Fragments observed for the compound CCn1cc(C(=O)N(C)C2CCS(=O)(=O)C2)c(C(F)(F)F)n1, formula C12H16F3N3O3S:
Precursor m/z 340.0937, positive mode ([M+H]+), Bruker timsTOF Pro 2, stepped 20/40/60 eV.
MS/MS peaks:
# big peaks [>30%]
163.012; 191.043
# mid-size peaks [5-30%]
143.005
# small peaks [<5%]
87.004
CCS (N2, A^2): 168.5
